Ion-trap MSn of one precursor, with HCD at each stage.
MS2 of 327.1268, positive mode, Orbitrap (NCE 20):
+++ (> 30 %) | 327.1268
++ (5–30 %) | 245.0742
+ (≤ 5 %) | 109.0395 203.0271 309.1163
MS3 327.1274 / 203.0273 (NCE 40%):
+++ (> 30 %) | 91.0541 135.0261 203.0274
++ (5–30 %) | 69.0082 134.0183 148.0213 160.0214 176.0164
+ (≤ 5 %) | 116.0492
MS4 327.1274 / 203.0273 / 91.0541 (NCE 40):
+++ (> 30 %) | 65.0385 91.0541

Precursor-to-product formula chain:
C17H19N4OS+, minus C7H12N2 gives C10H7N2OS+
Ion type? [M+H]+
Which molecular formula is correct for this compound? C17H18N4OS
Write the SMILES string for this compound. CC(C)c1ccc(-c2csc(NC(=O)c3ccnn3C)n2)cc1
